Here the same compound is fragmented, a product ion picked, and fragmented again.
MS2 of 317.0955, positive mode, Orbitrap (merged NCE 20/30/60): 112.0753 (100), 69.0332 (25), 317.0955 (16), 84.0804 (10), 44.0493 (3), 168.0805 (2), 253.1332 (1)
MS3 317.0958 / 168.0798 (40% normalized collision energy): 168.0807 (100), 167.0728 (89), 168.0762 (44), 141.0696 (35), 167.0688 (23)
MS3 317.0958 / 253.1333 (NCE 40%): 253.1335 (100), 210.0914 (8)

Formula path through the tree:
C16H17N2O3S+, minus C4H7NO3S gives C12H10N+
C16H17N2O3S+, minus O2S gives C16H17N2O+
{"adduct": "[M+H]+", "formula": "C16H16N2O3S", "smiles": "O=C1CCCN1CCN1c2cccc3cccc(c23)S1(=O)=O"}
